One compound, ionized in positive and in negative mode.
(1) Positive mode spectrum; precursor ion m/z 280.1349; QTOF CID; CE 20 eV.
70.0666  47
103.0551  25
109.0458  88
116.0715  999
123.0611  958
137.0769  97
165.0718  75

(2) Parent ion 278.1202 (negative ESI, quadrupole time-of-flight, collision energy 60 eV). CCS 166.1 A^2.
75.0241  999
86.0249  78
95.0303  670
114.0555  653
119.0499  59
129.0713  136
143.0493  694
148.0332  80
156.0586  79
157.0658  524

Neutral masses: 279.1276 from 280.1349 as [M+H]+; 279.1275 from 278.1202 as [M-H]-.
formula: C15H18FNO3
fragments: from the [M+H]+ precursor, 165.0718 C10H10FO+; 137.0769 C9H10F+; 123.0611 C8H8F+; 116.0715 C5H10NO2+; 109.0458 C7H6F+
smiles: Fc1ccccc1C(C)CC(=O)N(CC(=O)O)C1CC1
